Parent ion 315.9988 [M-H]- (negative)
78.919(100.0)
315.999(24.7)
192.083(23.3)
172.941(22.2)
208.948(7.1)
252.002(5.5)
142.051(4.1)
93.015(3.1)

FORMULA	C12H13BrFNO3
FRAGMENTS	192.083 C11H11FNO-, 172.941 C6H3BrF-, 78.919 Br-
SMILES	C(=O)(NC(C(=O)O)C(C)C)c1cc(Br)ccc1F
NAME	(2R)-2-[(5-bromo-2-fluorophenyl)formamido]-3-methylbutanoic acid
INSTRUMENT	Bruker timsTOF Pro 2
COLLISION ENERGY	stepped 20/40/60 eV
CCS	165.6
